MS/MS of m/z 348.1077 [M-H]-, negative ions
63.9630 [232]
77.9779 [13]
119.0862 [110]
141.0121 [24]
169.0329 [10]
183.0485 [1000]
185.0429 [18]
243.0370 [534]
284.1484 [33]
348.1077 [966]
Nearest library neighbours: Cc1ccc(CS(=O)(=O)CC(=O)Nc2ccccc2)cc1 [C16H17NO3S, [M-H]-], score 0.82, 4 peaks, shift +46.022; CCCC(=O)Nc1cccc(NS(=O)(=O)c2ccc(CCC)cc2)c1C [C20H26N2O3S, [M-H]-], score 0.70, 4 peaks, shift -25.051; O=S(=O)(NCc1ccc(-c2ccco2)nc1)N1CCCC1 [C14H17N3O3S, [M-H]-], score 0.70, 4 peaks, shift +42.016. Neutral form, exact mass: 349.1148. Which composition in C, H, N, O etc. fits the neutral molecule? C18H20FNO3S. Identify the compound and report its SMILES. Cc1cccc(CS(=O)(=O)CC(=O)NCc2ccc(C)c(F)c2)c1. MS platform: Bruker timsTOF Pro 2. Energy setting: 20 eV. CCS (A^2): 182.8.
